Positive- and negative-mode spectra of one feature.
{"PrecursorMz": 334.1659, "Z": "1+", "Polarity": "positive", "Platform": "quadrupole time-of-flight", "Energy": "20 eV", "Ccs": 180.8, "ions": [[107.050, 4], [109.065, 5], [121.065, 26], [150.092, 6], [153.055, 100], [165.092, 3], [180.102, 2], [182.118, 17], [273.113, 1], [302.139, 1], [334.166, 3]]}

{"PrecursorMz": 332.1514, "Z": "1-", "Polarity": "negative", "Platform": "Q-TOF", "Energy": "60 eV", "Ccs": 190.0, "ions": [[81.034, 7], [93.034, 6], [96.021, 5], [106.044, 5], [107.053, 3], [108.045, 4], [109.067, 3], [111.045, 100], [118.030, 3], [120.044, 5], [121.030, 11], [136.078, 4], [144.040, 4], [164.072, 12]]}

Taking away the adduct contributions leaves 333.1586 from 334.1659 as [M+H]+; 333.1587 from 332.1514 as [M-H]-.
Formula: C18H23NO5
Fragments: from the [M-H]- precursor, 164.072 C9H10NO2-, 121.030 C7H5O2-, 111.045 C6H7O2-, 93.034 C6H5O-, 81.034 C5H5O-
Smiles: COCc1ccc(C2CCCN2C(C)c2cc(C)c(C(=O)O)o2)o1
